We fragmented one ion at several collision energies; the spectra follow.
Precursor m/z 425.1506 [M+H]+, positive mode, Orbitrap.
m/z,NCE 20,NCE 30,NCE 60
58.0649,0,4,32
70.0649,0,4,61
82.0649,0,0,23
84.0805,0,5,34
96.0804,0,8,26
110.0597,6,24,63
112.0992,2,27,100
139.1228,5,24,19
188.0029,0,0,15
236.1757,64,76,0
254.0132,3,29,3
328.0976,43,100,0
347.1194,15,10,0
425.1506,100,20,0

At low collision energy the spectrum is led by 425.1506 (C20H27Cl2N4O2+); at high energy, 112.0992 (C6H12N2+) takes over.
Formula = C20H26Cl2N4O2
Smiles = Clc1cccc(NC(=O)C(C)N2CCCN(Cc3nc(C)c(C)o3)CC2)c1Cl
